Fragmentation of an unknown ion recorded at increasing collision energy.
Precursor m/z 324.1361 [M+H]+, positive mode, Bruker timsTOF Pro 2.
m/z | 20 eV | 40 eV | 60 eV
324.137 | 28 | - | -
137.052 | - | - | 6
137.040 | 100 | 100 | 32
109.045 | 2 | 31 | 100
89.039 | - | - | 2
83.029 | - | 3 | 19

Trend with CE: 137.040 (C8H6FO+) dominant early, 109.045 (C7H6F+) dominant late.
Label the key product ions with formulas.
137.040 C8H6FO+, 109.045 C7H6F+
Molecular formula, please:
C15H18FN3O4
Which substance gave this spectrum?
rac-N'-[(3R,4R)-1-(4-fluoro-3-methylbenzoyl)-4-methoxypyrrolidin-3-yl]ethanediamide
Connectivity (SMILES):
COC1CN(C(=O)c2ccc(F)c(C)c2)CC1NC(=O)C(N)=O
